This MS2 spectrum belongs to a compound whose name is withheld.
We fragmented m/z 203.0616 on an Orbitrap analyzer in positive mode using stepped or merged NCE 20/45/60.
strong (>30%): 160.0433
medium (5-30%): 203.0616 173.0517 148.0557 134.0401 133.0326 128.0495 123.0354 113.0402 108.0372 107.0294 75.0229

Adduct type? [M+H-H2O]+. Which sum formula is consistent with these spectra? C11H9FN2O2. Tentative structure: Cc1cc(C(=O)O)nn1-c1cccc(F)c1.
